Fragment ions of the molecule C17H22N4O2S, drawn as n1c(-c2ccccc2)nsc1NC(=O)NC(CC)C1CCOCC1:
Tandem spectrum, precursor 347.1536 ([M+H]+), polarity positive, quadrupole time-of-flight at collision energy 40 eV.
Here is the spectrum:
75.0012(0.11);104.0502(0.12);136.0223(0.80);138.0184(0.03);151.0339(0.05);178.0441(1.00) (C8H8N3S+);180.0401(0.05);204.0233(0.15) (C9H6N3OS+)
CCS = 189.4
